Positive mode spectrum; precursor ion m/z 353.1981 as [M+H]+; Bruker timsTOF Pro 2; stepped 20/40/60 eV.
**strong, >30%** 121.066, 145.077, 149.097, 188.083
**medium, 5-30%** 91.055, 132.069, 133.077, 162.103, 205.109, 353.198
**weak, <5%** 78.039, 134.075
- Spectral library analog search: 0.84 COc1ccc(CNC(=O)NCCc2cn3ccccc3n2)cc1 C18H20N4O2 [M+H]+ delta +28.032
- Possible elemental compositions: C20H24N4O2 (+2.5 ppm), C10H25FN10OS (-2.6 ppm), C12H25F5N4O2 (+3.0 ppm), C18H34Cl2O2 (-7.8 ppm); 38 CHNOPSFCl formulas within 10 ppm
- Candidate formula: C20H24N4O2
- Annotate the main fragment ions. 188.083 C10H10N3O+; 149.097 C10H13O+; 121.066 C8H9O+
- Peaks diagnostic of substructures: 91.055 = benzyl/tropylium
- Which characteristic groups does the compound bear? methoxy, urea, benzene ring, pyridine, imidazole
- Compound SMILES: CCC(NC(=O)NCCc1cn2ccccc2n1)c1ccc(OC)cc1
